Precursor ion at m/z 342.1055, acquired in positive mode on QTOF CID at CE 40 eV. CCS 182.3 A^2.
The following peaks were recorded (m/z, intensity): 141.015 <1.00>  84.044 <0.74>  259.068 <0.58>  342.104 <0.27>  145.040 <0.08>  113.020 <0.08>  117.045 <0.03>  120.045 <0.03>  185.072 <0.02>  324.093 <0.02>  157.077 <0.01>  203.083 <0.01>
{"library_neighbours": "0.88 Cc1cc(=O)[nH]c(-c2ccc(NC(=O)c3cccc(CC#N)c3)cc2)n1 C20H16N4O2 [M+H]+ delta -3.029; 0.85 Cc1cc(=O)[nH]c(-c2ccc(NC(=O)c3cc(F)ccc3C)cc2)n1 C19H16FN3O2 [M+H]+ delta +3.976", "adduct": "[M+H]+", "candidate_formulas": "C18H13F2N3O2 (+1.9 ppm), C7H16ClF4N7O2 (-2.3 ppm), C13H14ClF2N7 (+4.4 ppm), C23H13F2N (-9.9 ppm); 80 CHNOPSFCl formulas within 10 ppm", "formula": "C18H13F2N3O2", "smiles": "Cc1cc(=O)[nH]c(-c2cccc(NC(=O)c3ccc(F)c(F)c3)c2)n1"}
